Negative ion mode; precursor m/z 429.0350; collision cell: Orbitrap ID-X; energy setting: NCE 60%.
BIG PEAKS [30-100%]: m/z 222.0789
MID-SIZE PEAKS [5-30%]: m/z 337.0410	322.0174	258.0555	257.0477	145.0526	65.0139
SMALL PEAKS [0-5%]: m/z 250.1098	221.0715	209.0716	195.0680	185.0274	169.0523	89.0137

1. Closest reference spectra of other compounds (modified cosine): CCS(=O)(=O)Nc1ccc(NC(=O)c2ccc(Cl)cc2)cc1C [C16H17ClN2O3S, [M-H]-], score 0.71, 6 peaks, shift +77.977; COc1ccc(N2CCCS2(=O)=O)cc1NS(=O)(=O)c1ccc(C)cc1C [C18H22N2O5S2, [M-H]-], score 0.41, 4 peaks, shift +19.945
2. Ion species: [M-H]-
3. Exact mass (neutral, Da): 430.0424
4. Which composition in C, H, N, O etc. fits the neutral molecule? C17H19ClN2O5S2
5. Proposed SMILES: COc1ccc(S(=O)(=O)Nc2ccc(Cl)c(N3CCCS3(=O)=O)c2)cc1C
